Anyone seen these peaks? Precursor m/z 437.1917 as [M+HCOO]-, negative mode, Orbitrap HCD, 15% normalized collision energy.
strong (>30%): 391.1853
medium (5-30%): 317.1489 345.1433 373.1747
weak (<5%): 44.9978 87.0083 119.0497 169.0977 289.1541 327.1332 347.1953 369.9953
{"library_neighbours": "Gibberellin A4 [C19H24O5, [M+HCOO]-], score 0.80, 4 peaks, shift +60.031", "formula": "C20H28N2O6", "precursor_ion": "C21H29N2O8-", "neutral_losses": "CH2O2 (formic acid from the adduct) to 391.1853", "smiles": "CCOC(=O)C1OC1C(=O)NC(CC(C)C)C(=O)NCCc1ccc(O)cc1", "name": "JPM-OEt"}
